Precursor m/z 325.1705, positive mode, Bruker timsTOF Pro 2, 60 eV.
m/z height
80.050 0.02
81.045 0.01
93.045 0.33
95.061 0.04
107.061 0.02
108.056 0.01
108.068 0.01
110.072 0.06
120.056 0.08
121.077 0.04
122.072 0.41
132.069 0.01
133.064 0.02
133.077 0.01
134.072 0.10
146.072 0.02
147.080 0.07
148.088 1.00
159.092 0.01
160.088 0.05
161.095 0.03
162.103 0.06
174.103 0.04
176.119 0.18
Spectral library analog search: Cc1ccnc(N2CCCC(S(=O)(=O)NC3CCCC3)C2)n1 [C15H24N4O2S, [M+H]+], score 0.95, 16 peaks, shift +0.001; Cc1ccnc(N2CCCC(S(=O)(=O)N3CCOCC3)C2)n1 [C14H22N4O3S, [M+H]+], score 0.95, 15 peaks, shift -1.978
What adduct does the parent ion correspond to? [M+H]+
Which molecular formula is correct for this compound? C15H24N4O2S
What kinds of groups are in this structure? sulfonamide, piperidine, pyrimidine
Suggested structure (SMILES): Cc1cnc(N2CCCC(S(=O)(=O)NC3CCCC3)C2)nc1
Which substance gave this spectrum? N-cyclopentyl-1-(5-methylpyrimidin-2-yl)piperidine-3-sulfonamide
